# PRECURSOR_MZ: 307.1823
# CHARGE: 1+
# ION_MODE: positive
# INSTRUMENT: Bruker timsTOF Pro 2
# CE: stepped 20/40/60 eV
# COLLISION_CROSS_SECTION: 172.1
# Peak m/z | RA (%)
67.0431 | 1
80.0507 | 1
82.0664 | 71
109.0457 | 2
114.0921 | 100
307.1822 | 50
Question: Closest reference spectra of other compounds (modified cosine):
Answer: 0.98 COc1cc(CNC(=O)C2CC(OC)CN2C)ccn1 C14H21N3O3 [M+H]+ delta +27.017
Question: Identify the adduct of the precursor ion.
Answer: [M+H]+
Question: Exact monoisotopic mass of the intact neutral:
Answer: 306.1744
Question: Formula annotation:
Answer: C17H23FN2O2
Question: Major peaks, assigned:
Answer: 114.0921 C6H12NO+; 82.0664 C5H8N+
Question: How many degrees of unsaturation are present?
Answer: 7
Question: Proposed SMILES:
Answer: COC1CC(C(=O)NCC2(c3cccc(F)c3)CC2)N(C)C1
